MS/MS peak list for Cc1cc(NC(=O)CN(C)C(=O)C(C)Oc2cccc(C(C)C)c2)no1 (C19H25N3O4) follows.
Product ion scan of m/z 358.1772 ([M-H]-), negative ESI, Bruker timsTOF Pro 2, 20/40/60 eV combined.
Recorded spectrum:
358.176   14% = C19H24N3O4-
222.088   11% = C10H12N3O3-
168.078   5% = C7H10N3O2-
166.062   5% = C7H8N3O2-
135.082   100% = C9H11O-
120.058   16% = C6H6N3-
119.050   24% = C8H7O-
97.041   14% = C4H5N2O-
CCS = 189.8
